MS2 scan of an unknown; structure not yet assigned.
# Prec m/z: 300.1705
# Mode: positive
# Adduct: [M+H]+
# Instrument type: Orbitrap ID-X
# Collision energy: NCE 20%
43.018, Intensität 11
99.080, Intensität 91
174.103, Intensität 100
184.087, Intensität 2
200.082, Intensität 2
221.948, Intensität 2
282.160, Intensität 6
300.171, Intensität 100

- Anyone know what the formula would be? C17H21N3O2
- Functional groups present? amide, benzene ring, pyrazole
- Any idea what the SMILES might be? Cc1cn(-c2ccccc2)nc1NC(=O)C1OC(C)CC1C
